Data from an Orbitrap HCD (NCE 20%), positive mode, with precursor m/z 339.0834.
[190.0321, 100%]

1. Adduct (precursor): [M+H]+
2. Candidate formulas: C7H20ClFN6O2S2 (-0.1 ppm), C15H18N2O3S2 (+0.7 ppm), C8H15F4N4O4P (-1.7 ppm), C14H20ClFO4S (+1.9 ppm); 56 CHNOPSFCl formulas within 5 ppm
3. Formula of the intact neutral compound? C15H18N2O3S2
4. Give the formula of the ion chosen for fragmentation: C15H19N2O3S2+
5. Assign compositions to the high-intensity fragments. 190.0321 C10H8NOS+
6. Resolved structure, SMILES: Cc1ccc(-c2c[nH]cc2C(=O)N2CCC(S(C)(=O)=O)C2)s1
